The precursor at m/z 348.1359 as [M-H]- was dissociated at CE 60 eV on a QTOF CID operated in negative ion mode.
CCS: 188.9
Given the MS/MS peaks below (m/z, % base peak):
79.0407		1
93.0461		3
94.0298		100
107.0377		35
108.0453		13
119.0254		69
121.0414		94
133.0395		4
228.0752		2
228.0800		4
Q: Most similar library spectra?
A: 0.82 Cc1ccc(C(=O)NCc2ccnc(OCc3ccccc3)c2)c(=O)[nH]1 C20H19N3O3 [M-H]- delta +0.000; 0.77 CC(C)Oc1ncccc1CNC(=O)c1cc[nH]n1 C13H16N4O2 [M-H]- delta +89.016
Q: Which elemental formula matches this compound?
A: C20H19N3O3
Q: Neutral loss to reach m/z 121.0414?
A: C14H13NO2
Q: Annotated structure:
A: Cc1ccc(C(=O)NCc2cccnc2OCc2ccccc2)c(=O)[nH]1
